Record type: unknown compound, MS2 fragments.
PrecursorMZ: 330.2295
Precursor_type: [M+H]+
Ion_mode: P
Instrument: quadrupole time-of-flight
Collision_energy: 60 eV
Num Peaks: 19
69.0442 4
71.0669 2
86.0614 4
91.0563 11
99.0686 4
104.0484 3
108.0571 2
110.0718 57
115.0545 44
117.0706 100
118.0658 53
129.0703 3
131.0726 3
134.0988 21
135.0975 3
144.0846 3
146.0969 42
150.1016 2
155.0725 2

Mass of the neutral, [M+H]+ basis: 330.2295 - 1.0073 = 329.2222 Da
Neutral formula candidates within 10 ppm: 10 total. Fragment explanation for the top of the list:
C15H28FN5O2 -1.5 ppm, 30%
C18H27N5O +2.0 ppm, 89%
C16H32N3O2P -3.0 ppm, 22%
C17H31NO5 +6.1 ppm, 19%
C15H31N5OS -8.2 ppm, 27%
Assigned: C18H27N5O; ppm error +2.0; rings + double bonds 8.
Peak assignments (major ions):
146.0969 C10H12N+, loss of C8H16N4O
134.0988 C9H12N+, loss of C9H16N4O
118.0658 C8H8N+, loss of C10H20N4O
117.0706 C9H9+, loss of C9H19N5O
115.0545 C9H7+, loss of C9H21N5O
110.0718 C5H8N3+, loss of C13H20N2O
91.0563 C7H7+, loss of C11H21N5O; benzyl/tropylium
Which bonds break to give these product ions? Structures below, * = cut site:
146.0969 *CCN(C)C(*)c1ccccc1
134.0988 *CN(C)C(*)c1ccccc1
118.0658 *C(c1ccccc1)N(*)C
110.0718 *Cc1nnc(C)n1C
Annotated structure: [(4,5-dimethyl-4H-1,2,4-triazol-3-yl)methyl](methyl){[(2S,3S)-4-methyl-3-phenylmorpholin-2-yl]methyl}amine (C18H27N5O), Cc1nnc(CN(C)CC2OCCN(C)C2c2ccccc2)n1C
